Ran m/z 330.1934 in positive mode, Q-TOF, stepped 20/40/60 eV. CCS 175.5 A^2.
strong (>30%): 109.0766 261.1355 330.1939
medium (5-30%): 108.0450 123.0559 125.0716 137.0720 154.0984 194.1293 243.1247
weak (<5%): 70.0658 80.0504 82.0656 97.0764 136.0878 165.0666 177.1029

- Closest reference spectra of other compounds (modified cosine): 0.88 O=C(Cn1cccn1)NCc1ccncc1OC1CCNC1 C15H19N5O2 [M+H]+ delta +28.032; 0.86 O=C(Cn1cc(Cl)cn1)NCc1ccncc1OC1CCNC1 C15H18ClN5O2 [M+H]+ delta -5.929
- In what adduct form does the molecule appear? [M+H]+
- Molecular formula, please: C17H23N5O2
- Annotation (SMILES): c1(OC2CCNC2)cnccc1CNC(=O)Cn1nc(C)cc1C
